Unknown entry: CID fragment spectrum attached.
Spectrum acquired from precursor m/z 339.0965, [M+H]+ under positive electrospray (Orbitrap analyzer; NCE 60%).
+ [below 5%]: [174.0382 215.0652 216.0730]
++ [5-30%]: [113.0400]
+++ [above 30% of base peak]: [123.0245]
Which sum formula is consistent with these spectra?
C19H15FN2OS
Name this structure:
1-(4-FLUOROBENZOYL)-5-(2-METHYL-1,3-THIAZOL-4-YL)-2,3-DIHYDRO-1H-INDOLE
Resolved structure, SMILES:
c1cc2c(cc1-c1csc(C)n1)CCN2C(=O)c1ccc(F)cc1
